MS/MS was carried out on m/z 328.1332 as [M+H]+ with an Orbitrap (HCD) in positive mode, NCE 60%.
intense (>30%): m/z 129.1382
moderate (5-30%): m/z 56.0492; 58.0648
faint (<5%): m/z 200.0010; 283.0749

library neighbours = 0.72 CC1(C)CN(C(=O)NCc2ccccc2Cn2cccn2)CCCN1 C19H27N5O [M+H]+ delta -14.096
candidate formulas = C14H27ClFNS2 (+0.5 ppm), C14H21N3O4S (+2.0 ppm), C13H23ClFNO5 (+3.2 ppm), C10H20F2N5O3P (-3.8 ppm); 27 CHNOPSFCl formulas within 5 ppm
formula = C14H21N3O4S
fragments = 200.0010 C7H6NO4S+; 58.0648 C3H8N+; 56.0492 C3H6N+
groups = amide, methoxy, tertiary amine, sulfonamide, benzene ring, piperidine
smiles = COc1ccc(S(N)(=O)=O)cc1C(=O)NC1CCN(C)CC1
